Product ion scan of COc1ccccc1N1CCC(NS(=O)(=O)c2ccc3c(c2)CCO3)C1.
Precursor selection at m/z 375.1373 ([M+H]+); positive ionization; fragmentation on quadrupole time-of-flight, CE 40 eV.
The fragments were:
strong (>30%): 133.0536 [C8H7NO+] 136.0764 [C8H10NO+] 149.0844 [C9H11NO+] 161.0874 176.1078 [C11H14NO+] 192.1265 [C11H16N2O+]
medium (5-30%): 119.0499 [C8H7O+] 120.0459 [C7H6NO+] 121.0570 134.0620 135.0449 144.0814 [C10H10N+] 148.0769 [C9H10NO+] 160.0768 [C10H10NO+] 174.0924 [C11H12NO+] 175.0995 [C11H13NO+] 183.0118 [C8H7O3S+] 191.1187 [C11H15N2O+] 375.1383 [C19H23N2O4S+]
weak (<5%): 146.0613 [C9H8NO+]
